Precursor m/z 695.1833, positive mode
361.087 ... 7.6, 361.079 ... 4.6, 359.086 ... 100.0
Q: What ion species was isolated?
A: [2M+Na]+
Q: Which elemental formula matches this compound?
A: C16H20N2O2S2
Q: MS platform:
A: Bruker timsTOF Pro 2
Q: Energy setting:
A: 40 eV
Q: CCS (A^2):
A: 254.6
